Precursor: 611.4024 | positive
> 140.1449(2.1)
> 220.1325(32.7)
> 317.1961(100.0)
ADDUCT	[2M+Na]+
FORMULA	C15H26N4O2
RDBE	5
SMILES	Cn1cnnc1CC1(O)CCCN(CCOC2CCC2)C1
NAME	1-(2-cyclobutoxyethyl)-3-[(4-methyl-4H-1,2,4-triazol-3-yl)methyl]piperidin-3-ol
INSTRUMENT	Bruker timsTOF Pro 2
COLLISION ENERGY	20/40/60 eV combined
CCS	233.7
